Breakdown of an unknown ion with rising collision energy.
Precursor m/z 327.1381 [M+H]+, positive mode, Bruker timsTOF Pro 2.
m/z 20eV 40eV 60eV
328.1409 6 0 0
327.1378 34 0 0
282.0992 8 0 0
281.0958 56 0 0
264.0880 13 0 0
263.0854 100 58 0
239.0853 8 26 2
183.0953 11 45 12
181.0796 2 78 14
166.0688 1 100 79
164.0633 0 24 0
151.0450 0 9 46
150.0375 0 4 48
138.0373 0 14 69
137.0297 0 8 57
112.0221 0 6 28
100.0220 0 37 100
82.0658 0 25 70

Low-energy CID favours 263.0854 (C13H15N2O2S+), whereas high-energy CID favours 100.0220 (C4H6NS+).
FRAGMENTS: 281.0958 C13H17N2O3S+; 263.0854 C13H15N2O2S+; 239.0853 C11H15N2O2S+; 183.0953 C9H15N2S+; 181.0796 C9H13N2S+; 166.0688 C9H12NS+; 151.0450 C8H9NS+; 150.0375 C8H8NS+
FORMULA: C15H22N2O4S
SMILES: CCOC(=O)CC(O)C(=O)N1CCC(c2nc(C)cs2)CC1
NAME: ethyl 3-hydroxy-4-[4-(4-methyl-1,3-thiazol-2-yl)piperidin-1-yl]-4-oxobutanoate
